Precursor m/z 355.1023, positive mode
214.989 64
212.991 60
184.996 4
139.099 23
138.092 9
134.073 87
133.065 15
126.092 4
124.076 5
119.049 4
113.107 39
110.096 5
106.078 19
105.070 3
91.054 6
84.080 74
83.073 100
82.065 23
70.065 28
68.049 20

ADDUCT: [M+H]+
FORMULA: C16H23BrN2O2
SMILES: CNC1CCN(C(=O)C(C)Oc2ccc(C)cc2Br)CC1
INSTRUMENT: Bruker timsTOF Pro 2
COLLISION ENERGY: 40 eV
CCS: 170.5
